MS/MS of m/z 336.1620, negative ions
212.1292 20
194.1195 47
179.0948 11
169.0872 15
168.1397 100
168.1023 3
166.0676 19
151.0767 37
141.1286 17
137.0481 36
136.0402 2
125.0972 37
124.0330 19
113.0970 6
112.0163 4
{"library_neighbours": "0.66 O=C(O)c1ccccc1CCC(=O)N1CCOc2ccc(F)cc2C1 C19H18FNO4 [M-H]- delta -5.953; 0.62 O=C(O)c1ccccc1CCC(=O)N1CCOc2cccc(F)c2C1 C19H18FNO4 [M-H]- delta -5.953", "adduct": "[M-H]-", "formula": "C18H24FNO4", "fragments": "168.1397 C10H18NO-; 151.0767 C9H11O2-; 125.0972 C8H13O-", "rdbe": "7", "groups": "carboxylic acid; amide; benzene ring; aryl fluoride", "smiles": "CC(C)CC(C)(CC(=O)O)C(=O)N1CCOc2cc(F)ccc2C1", "instrument": "Bruker timsTOF Pro 2", "collision_energy": "40 eV", "ccs": "178.9"}
